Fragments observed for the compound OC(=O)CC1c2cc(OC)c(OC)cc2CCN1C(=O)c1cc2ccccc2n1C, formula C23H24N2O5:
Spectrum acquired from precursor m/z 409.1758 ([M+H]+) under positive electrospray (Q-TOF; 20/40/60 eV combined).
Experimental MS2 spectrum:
BEGIN PEAKS
158.061 100% (C10H8NO+)
349.155 16% (C21H21N2O3+)
89.039 14% (C7H5+)
130.066 11% (C9H8N+)
216.103 10% (C13H14NO2+)
236.093 8% (C12H14NO4+)
192.103 8% (C11H14NO2+)
391.166 6% (C23H23N2O4+)
409.177 4% (C23H25N2O5+)
260.092 3% (C14H14NO4+)
132.082 3% (C9H10N+)
END PEAKS
